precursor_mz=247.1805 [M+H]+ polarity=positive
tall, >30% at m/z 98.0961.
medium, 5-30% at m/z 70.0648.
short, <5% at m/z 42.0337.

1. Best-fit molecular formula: C15H22N2O
2. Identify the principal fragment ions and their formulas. 98.0961 C6H12N+; 70.0648 C4H8N+
3. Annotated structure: Cc1cccc(C)c1NC(=O)C1CCCCN1C
4. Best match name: mepivacaine
5. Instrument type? Orbitrap ID-X
6. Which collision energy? NCE 60
